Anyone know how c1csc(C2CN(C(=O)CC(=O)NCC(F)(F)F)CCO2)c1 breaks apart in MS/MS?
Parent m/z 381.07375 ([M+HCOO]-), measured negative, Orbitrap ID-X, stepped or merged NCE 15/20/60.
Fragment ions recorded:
**Intense (over 30%)** 335.06792 [C13H14F3N2O3S-]
**Moderate (5 to 30%)** 44.99776 59.01342 68.99533 [CF3-] 82.99571 [C4H3S-] 84.04509 [C4H6NO-] 102.01574 [C4H2F2N-] 122.02196 [C4H3F3N-] 125.00625 [C6H5OS-] 166.01156 210.05876
**Faint (up to 5%)** 138.03790 [C7H8NS-] 315.06180 [C13H13F2N2O3S-]
